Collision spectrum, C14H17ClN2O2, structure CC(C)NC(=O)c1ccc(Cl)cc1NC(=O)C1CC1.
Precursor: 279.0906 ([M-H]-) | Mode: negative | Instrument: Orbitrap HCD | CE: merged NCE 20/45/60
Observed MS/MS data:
(279.0896 100)|(126.0114 45)|(194.0375 16)|(211.0640 6)|(85.0292 6)|(261.0795 5)|(219.0327 3)
